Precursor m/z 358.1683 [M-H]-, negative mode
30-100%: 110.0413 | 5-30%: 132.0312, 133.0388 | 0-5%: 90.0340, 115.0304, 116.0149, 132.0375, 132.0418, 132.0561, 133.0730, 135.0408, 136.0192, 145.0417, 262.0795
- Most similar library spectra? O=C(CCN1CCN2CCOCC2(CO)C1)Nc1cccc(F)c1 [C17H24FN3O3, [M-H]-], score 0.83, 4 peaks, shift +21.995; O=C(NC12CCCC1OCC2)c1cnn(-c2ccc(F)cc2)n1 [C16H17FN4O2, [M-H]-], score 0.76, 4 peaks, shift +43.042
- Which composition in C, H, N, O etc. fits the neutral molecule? C18H22FN5O2
- Identify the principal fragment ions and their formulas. 133.0388 C7H5N2O-; 115.0304 C7H3N2-; 110.0413 C6H5FN-
- Annotation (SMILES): CN1C(=O)CCC(CNC(=O)Cc2ncccc2F)C1c1cnn(C)c1
- Which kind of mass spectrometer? Bruker timsTOF Pro 2
- CE: 60 eV
- Collision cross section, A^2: 196.3
